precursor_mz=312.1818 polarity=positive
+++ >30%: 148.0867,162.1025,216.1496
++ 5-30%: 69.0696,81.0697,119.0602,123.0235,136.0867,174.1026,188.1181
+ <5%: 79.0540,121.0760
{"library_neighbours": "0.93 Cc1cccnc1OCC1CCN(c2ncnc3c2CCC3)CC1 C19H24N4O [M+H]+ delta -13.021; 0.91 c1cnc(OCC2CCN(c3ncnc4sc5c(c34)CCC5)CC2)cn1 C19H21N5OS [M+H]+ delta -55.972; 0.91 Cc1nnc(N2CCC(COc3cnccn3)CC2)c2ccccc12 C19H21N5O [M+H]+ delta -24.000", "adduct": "[M+H]+", "neutral_mass": "311.1746", "candidate_formulas": "C17H21N5O (-0.3 ppm), C9H23ClFN9 (-1.2 ppm), C14H27F2NO2S (+4.7 ppm); 10 CHNOPSFCl formulas within 5 ppm", "formula": "C17H21N5O", "rdbe": "10", "smiles": "O=c1ccncn1CC1CCN(c2ncnc3c2CCC3)CC1", "instrument": "Orbitrap ID-X", "collision_energy": "60% (normalized)"}
